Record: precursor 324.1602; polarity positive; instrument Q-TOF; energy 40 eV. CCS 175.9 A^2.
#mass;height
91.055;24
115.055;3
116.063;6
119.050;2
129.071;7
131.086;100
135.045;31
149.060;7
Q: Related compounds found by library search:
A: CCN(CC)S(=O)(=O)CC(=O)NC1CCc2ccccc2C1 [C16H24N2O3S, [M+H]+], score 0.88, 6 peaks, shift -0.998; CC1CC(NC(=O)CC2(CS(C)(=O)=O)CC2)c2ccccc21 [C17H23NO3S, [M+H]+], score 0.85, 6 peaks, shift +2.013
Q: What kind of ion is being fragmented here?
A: [M+H]+
Q: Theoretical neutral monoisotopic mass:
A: 323.1521
Q: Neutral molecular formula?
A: C20H21NO3
Q: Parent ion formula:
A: C20H22NO3+
Q: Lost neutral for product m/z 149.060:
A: C11H13NO
Q: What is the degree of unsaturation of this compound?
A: 11
Q: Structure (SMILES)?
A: c1ccc2c(c1CCC(=O)NCC1CCc3ccccc31)OCO2
